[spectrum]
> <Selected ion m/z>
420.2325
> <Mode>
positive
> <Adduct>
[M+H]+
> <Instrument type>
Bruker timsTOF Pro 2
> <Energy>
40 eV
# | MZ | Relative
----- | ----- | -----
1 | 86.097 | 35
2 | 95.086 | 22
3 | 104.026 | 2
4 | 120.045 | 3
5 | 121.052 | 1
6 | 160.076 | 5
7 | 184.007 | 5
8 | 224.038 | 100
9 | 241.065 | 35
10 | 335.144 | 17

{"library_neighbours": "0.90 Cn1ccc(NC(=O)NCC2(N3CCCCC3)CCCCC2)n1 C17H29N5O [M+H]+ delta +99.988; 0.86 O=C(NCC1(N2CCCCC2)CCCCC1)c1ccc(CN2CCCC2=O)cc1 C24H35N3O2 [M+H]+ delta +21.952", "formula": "C22H33N3O3S", "rdbe": "8", "groups": "amide, tertiary amine, sulfonamide, benzene ring, piperidine", "smiles": "O=C(NCC1(N2CCCCC2)CCCCC1)c1ccc(S(=O)(=O)NC2CC2)cc1", "name": "4-(cyclopropylsulfamoyl)-N-{[1-(piperidin-1-yl)cyclohexyl]methyl}benzamide"}
